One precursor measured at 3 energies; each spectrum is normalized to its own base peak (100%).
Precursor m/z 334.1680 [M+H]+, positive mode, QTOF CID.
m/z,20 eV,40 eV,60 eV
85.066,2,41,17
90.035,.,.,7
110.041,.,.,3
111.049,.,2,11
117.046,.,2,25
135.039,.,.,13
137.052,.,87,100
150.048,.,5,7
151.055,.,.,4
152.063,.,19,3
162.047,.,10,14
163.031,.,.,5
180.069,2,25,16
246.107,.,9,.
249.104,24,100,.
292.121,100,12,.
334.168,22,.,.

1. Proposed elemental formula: C16H20FN5O2
2. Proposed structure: CC1CCC(C(=O)Nc2ccc(-c3nnnn3C(C)C)c(F)c2)O1
